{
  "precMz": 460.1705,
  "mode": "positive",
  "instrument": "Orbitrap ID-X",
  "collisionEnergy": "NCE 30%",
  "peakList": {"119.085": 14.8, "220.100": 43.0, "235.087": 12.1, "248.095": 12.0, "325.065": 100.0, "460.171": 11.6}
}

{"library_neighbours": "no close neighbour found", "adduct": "[M+H]+", "formula": "C26H25N3O3S", "fragments": "248.095 C16H12N2O+, 119.085 C9H11+", "groups": "amide, sulfonamide, benzene ring, pyridine", "smiles": "CCC(NC(=O)c1c(NS(C)(=O)=O)c(-c2ccccc2)nc2ccccc12)c1ccccc1", "name": "Pavinetant"}
